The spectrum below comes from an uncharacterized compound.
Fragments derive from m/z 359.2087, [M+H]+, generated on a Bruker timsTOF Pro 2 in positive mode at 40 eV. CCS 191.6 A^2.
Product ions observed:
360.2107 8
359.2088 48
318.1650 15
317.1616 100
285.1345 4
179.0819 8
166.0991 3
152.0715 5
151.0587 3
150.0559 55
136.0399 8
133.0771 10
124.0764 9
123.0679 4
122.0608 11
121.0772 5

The [M+H]+ assignment implies a neutral mass of 359.2087 - 1.0073 = 358.2014 Da.
Mass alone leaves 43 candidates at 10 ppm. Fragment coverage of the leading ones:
C17H31N2O4P -2.0 ppm, 88%
C19H26N4O3 +2.6 ppm, 89%
C14H27ClN8O +5.0 ppm, 89%
C13H27N8O2P +5.5 ppm, 89%
Rather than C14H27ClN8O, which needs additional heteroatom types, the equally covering C19H26N4O3 is selected (+2.6 ppm, RDBE 9).
So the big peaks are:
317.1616 C16H21N4O3+, loss of propene (C3H6)
150.0559 C8H8NO2+, loss of C11H19N3O
133.0771 C8H9N2+, loss of C11H18N2O3
124.0764 C7H10NO+, loss of C12H17N3O2
122.0608 C7H8NO+, loss of C12H19N3O2
Which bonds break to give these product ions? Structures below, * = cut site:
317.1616 *n1cc(C2CN(C(=O)c3cc(C)nc(OC)c3)CC2CO)cn1
150.0559 *C(=O)c1cc(C)nc(OC)c1
133.0771 *CC(*)c1cnn(C(C)C)c1
124.0764 *c1cc(C)nc(OC)c1
These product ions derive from COc1cc(C(=O)N2CC(CO)C(c3cnn(C(C)C)c3)C2)cc(C)n1, molecular formula C19H26N4O3.
